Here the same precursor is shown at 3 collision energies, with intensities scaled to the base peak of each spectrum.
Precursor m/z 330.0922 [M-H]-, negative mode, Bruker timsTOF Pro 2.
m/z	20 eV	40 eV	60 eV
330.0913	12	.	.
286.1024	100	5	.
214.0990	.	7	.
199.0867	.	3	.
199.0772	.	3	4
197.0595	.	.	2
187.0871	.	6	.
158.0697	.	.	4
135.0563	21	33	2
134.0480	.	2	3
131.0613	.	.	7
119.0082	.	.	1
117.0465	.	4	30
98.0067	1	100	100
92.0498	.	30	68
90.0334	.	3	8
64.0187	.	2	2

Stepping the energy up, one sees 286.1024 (C15H16N3OS-) lose its lead to 98.0067 (C4H4NS-).
fragments: 286.1024 C15H16N3OS-, 135.0563 C7H7N2O-, 117.0465 C7H5N2-, 98.0067 C4H4NS-, 92.0498 C6H6N-
formula: C16H17N3O3S
smiles: Cc1cnc(C(NC(=O)c2ccc(C(=O)O)c(C)n2)C2CC2)s1
